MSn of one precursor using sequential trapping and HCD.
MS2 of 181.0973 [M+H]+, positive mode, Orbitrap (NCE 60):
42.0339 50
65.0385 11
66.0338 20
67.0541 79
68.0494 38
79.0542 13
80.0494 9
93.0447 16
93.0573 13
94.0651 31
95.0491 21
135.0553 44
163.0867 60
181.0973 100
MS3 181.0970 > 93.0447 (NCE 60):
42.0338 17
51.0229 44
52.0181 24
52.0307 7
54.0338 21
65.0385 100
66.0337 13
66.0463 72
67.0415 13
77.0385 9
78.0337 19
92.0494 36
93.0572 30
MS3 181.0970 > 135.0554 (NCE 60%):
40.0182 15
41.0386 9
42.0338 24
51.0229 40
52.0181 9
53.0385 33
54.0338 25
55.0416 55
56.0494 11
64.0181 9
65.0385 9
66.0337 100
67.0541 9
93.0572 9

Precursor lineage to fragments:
C9H13N2O2+ -(C4H8O2)-> C5H5N2+
C9H13N2O2+ -(C2H6O)-> C7H7N2O+
What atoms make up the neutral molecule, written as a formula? C9H12N2O2
SMILES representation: Cn1nc(C(=O)O)c2c1CCCC2
Structure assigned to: 1-METHYL-4,5,6,7-TETRAHYDRO-1H-INDAZOLE-3-CARBOXYLIC ACID
